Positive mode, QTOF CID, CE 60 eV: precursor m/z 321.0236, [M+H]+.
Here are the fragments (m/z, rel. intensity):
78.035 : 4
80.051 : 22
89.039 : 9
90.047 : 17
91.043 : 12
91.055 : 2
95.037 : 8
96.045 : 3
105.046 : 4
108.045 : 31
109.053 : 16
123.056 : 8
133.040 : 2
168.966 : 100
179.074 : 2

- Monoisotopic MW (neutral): 320.0160
- What's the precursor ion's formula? C14H14BrN2O2+
- Dominant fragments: 168.966 C7H6Br+; 108.045 C6H6NO+; 80.051 C5H6N+
- Determine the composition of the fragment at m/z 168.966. C7H6Br+
- Neutral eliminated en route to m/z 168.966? C7H8N2O2
- Formula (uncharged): C14H13BrN2O2
- Rings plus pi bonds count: 9
- Structural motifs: amide, phenol, benzene ring, pyridine, aryl bromide
- Report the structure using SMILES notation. c1cc(CNC(=O)Cc2ccc(Br)cc2)cnc1O
